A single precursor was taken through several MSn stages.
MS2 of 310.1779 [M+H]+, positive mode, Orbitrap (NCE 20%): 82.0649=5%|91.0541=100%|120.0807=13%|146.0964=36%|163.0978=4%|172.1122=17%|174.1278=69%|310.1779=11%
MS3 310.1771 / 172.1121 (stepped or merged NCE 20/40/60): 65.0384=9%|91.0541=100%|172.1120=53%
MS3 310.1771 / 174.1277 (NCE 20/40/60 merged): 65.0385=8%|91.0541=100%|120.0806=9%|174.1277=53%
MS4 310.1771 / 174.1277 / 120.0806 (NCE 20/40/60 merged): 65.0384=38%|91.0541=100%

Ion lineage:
C16H20N7+, minus C4H6N6 gives C12H14N+
C16H20N7+, minus C4H4N6 gives C12H16N+, minus C4H6 gives C8H10N+
1. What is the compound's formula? C16H19N7
2. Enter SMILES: c1ccc(CN2CCC(Nc3ccc4nnnn4n3)CC2)cc1
